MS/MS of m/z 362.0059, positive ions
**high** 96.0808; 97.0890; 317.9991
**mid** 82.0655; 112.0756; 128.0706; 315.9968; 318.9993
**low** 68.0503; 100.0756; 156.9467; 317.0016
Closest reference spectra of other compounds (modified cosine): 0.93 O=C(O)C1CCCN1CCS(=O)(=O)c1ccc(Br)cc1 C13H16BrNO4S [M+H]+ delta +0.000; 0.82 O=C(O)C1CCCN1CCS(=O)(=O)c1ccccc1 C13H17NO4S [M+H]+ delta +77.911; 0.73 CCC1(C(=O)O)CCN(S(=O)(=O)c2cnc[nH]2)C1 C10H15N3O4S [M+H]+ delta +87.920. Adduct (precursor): [M+H]+. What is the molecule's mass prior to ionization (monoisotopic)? 360.9983. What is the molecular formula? C13H16BrNO4S. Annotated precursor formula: C13H17BrNO4S+. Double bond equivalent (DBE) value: 6. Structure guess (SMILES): O=C(O)C1CCCN1CCS(=O)(=O)c1cccc(Br)c1. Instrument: Bruker timsTOF Pro 2. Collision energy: 40 eV. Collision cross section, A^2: 171.9.
